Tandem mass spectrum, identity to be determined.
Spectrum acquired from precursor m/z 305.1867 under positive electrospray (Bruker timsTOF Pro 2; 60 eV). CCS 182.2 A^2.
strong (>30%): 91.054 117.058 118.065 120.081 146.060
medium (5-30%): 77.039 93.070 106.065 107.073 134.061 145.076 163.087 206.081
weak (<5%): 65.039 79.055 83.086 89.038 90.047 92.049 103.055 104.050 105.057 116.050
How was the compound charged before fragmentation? [M+H]+
Identify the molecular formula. C17H24N2O3
Which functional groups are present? ester; amide; methoxy; aniline nitrogen; benzene ring
Assigned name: methyl 2-{[4-(cyclohexylcarbamoyl)-2-methylphenyl]amino}acetate
Annotation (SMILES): COC(=O)CNc1ccc(C(=O)NC2CCCCC2)cc1C
